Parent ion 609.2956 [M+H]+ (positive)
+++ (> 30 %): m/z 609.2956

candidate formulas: C37H40N2O6 (-0.5 ppm), C23H42F6N8S2 (+0.9 ppm), C28H55Cl2FO4S2 (-3.2 ppm); 265 CHNOPSFCl formulas within 5 ppm
formula: C37H40N2O6
rdbe: 19
instrument: Orbitrap ID-X
collision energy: NCE 20%
